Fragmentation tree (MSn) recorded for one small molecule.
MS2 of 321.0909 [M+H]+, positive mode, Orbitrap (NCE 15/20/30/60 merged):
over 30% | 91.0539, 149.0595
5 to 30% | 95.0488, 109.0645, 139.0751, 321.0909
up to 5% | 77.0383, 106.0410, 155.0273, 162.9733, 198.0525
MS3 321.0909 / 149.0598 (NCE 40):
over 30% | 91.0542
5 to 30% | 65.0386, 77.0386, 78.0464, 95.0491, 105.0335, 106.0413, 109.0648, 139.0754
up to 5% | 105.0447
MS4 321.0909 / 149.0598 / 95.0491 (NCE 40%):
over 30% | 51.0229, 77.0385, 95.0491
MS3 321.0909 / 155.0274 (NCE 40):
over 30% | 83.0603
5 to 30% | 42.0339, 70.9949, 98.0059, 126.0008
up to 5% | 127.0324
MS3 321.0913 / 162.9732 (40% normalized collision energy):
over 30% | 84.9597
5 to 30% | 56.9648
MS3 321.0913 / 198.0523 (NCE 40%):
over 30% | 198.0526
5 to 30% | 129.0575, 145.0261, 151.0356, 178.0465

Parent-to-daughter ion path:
C15H17N2O4S+, minus C6H8N2O2S gives C9H9O2+, minus C3H2O gives C6H7O+
C15H17N2O4S+, minus C9H10O3 gives C6H7N2OS+
C15H17N2O4S+, minus C8H16NO2 gives C7HNO2S+
1. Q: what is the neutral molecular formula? C15H16N2O4S
2. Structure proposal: COc1cc(C(=O)NCc2nc(C)c(C(=O)O)s2)ccc1C
